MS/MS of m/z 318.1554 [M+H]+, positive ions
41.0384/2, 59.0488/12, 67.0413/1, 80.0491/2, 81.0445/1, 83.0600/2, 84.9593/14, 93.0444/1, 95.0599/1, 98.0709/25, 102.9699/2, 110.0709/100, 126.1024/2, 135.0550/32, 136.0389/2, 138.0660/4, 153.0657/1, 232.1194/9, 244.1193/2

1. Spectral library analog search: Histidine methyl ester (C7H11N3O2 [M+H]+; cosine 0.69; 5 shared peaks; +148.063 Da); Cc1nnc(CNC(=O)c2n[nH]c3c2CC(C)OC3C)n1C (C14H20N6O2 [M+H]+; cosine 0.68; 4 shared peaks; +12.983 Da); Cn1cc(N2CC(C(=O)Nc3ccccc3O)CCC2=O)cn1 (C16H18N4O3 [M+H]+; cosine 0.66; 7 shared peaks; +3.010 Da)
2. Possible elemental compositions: C9H20N9O2P (+1.2 ppm), C13H21F2N5S (-1.4 ppm), C15H19N5O3 (-2.1 ppm), C14H23NO7 (+2.1 ppm); 16 CHNOPSFCl formulas within 5 ppm
3. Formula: C15H19N5O3
4. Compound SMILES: c12c([nH]c(-n3nc(C)cc3NC(=O)COCC)nc1=O)CCC2
5. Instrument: Orbitrap ID-X
6. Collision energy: 60% (normalized)
